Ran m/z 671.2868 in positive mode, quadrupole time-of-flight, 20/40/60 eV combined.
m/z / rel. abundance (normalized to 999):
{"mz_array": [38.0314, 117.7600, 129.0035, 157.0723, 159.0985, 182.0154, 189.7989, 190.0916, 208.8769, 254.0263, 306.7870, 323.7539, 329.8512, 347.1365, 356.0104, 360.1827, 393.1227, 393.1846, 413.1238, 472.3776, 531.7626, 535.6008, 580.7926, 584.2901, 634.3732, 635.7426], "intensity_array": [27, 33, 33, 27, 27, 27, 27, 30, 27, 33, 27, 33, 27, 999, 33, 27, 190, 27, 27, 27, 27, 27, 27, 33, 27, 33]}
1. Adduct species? [2M+Na]+
2. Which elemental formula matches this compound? C19H20N2O3
3. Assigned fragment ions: 347.1365 C19H20N2NaO3+
4. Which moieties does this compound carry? carboxylic acid, amide, benzene ring, pyridine, piperidine
5. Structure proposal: O=C(O)C1CCCN(C(=O)c2cc(C3CC3)nc3ccccc23)C1
